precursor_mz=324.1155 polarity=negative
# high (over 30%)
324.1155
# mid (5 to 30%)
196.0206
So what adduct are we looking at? [M-H]-
From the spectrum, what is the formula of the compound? C15H17F2N3O3
Which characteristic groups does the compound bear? amide, lactam, benzene ring, aryl fluoride
Inferred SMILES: O=C(CNC(=O)c1ccc(F)c(F)c1)NC1CCCCNC1=O
Which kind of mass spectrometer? Orbitrap ID-X
Which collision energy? 20% (normalized)
